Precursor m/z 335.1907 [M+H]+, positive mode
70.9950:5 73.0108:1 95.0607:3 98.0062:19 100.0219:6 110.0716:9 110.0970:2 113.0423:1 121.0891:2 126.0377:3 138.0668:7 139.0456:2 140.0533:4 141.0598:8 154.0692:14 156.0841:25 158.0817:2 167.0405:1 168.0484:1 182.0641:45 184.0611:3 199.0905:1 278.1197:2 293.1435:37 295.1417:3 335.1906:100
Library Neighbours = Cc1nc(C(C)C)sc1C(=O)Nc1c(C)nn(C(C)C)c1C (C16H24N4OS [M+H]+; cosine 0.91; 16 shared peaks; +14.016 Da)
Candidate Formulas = C17H26N4OS (+2.1 ppm), C9H25ClF2N8O (+7.9 ppm), C14H30N4OS2 (-8.0 ppm); 28 CHNOPSFCl formulas within 10 ppm
Formula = C17H26N4OS
Rdbe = 7
Smiles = Cc1nc(C(C)(C)C)sc1C(=O)Nc1c(C)nn(C(C)C)c1C
Instrument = Bruker timsTOF Pro 2
Collision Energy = 20/40/60 eV combined
Ccs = 195.7
